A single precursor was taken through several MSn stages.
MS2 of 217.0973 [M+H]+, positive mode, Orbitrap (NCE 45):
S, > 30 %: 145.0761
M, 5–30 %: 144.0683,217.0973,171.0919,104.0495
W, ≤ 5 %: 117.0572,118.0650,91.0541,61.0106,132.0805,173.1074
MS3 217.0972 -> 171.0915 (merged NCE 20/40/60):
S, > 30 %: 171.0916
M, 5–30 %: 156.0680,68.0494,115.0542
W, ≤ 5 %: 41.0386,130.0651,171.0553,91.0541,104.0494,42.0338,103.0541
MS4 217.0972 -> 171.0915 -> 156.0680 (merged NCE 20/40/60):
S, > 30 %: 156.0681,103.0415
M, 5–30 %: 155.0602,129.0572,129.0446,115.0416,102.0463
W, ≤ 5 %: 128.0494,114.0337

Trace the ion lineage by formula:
C12H13N2O2+ -(CH2O2)-> C11H11N2+ -(CH3)-> C10H8N2+
1. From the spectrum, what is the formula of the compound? C12H12N2O2
2. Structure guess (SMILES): CC(C(=O)O)n1ccnc1-c1ccccc1
